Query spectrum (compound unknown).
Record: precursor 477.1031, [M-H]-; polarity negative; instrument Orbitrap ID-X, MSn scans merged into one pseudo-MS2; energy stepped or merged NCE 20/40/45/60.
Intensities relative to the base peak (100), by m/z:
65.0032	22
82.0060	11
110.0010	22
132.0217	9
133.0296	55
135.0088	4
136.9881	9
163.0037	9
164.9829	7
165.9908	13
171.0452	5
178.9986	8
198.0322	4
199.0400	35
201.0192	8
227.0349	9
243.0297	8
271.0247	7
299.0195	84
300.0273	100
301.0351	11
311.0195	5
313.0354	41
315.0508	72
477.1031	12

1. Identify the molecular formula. C22H22O12
2. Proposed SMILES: COc1c(OC2OC(CO)C(O)C(O)C2O)cc2oc(-c3ccc(O)c(O)c3)cc(=O)c2c1O
3. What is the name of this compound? Nepitrin
